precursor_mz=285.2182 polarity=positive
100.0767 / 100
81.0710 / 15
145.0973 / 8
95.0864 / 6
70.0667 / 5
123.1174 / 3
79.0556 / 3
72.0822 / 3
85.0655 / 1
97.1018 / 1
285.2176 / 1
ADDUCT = [M+H]+
FORMULA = C15H28N2O3
FRAGMENTS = 145.0973 C6H13N2O2+; 100.0767 C5H10NO+; 95.0864 C7H11+; 81.0710 C6H9+; 70.0667 C4H8N+
GROUPS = amide; tertiary amine; morpholine
SMILES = CC(C)CC1CC(NC(=O)C2CN(C)CCO2)CCO1
INSTRUMENT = Bruker timsTOF Pro 2
COLLISION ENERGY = 40 eV
CCS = 183.8
